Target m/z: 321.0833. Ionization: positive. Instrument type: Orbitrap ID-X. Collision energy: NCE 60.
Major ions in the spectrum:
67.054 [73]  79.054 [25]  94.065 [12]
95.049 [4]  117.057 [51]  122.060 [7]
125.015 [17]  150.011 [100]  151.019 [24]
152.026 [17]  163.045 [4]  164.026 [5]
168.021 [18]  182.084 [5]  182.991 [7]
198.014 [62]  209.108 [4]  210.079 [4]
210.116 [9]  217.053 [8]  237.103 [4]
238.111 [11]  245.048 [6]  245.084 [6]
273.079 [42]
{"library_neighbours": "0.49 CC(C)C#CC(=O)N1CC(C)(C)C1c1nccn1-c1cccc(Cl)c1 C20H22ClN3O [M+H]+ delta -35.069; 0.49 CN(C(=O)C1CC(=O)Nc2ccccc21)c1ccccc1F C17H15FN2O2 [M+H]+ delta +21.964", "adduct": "[M+H]+", "formula": "C16H17ClN2OS", "rdbe": "9", "smiles": "Clc1cccc(-n2c(SC)nc3c(c2=O)CCCC3)c1C"}
